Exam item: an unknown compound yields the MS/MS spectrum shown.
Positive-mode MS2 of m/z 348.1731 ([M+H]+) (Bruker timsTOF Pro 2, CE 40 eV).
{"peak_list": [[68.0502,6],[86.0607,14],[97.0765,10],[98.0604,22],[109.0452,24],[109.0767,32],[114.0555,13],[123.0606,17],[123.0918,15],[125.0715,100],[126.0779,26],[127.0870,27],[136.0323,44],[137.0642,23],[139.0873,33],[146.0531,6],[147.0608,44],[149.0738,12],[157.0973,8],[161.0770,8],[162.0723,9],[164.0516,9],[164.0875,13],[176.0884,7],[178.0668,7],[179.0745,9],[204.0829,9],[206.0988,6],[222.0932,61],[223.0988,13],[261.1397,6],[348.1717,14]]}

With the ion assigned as [M+H]+, the free molecule has mass 348.1731 - 1.0073 = 347.1658.
10 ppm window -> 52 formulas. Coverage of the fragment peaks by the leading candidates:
C11H22FN9OS +1.8 ppm, 98%
C18H22FN3O3 +3.8 ppm, 99%
C12H23FN7O2P +6.7 ppm, 99%
Rather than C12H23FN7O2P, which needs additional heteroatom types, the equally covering C18H22FN3O3 is selected (+3.8 ppm, RDBE 9).
My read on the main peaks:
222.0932 C12H13FNO2+, loss of C6H10N2O
147.0608 C10H8F+, loss of C8H15N3O3
127.0870 C6H11N2O+, loss of C12H12FNO2
125.0715 C6H9N2O+, loss of C12H14FNO2
109.0452 C7H6F+, loss of C11H17N3O3; fluorobenzyl
Output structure C1(c2ccc(F)cc2)CC(O)CN1C(=O)COc1c(C)nn(C)c1C, formula C18H22FN3O3.
Closely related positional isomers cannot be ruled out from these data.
